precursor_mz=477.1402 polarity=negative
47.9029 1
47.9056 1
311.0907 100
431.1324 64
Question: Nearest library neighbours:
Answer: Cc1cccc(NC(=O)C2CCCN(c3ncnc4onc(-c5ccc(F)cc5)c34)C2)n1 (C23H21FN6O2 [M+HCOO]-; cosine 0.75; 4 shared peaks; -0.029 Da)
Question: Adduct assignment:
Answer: [M+HCOO]-
Question: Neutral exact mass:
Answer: 432.1420
Question: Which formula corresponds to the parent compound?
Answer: C22H24O9
Question: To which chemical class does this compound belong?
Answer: Anthracenes
Question: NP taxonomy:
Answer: Polyketides / Polycyclic aromatic polyketides
Question: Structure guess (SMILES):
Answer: C1(C2OC(CO)C(O)C(O)C2O)c2cc(C)cc(O)c2C(=O)c2c1ccc(O)c2OC
Question: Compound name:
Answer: Homonataloin B
Question: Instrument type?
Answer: Orbitrap ID-X
Question: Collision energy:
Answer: NCE 15
